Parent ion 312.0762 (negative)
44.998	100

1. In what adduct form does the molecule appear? [M+HCOO]-
2. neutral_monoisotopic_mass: 267.0775
3. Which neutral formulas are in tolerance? C5H13F4N5OS (+1.1 ppm), C12H14ClN3O2 (+2.0 ppm), C10H10FN5O3 (+4.6 ppm), C8H7F2N9 (-4.7 ppm), C11H19Cl2NO2 (-4.8 ppm); 12 CHNOPSFCl formulas within 5 ppm
4. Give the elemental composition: C12H14ClN3O2
5. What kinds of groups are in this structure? alcohol, pyrimidine, aryl chloride
6. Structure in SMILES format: OCC1CC(n2ccc3c(Cl)ncnc32)CC1O
7. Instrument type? Orbitrap ID-X
8. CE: NCE 20
